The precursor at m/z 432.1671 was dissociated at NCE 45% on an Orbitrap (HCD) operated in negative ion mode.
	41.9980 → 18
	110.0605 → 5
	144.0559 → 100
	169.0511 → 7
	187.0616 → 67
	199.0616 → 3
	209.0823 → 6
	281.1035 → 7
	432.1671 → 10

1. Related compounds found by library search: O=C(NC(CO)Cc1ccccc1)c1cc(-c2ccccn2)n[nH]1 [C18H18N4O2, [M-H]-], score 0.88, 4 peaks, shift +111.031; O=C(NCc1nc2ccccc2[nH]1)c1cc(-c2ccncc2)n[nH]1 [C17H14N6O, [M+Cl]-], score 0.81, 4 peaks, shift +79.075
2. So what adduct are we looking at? [M-H]-
3. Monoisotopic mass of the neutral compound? 433.1750
4. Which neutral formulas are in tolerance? C14H29ClFN5O7 (+1.0 ppm), C15H33ClFN5O2S2 (-1.0 ppm), C23H23N5O4 (-1.4 ppm), C15H25ClFN9O3 (-2.1 ppm), C23H29ClFN3S (-2.5 ppm); 74 CHNOPSFCl formulas within 5 ppm
5. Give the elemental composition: C23H23N5O4
6. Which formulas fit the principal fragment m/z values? 281.1035 C15H13N4O2-, 199.0616 C10H7N4O-, 110.0605 C6H8NO-, 41.9980 CNO-
7. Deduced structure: O=C(NCc1ccc2c(c1)OCO2)C1CCCN(C(=O)c2cc(-c3ccncc3)n[nH]2)C1
8. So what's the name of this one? N-[(2H-1,3-BENZODIOXOL-5-YL)METHYL]-1-[5-(PYRIDIN-4-YL)-1H-PYRAZOLE-3-CARBONYL]PIPERIDINE-3-CARBOXAMIDE
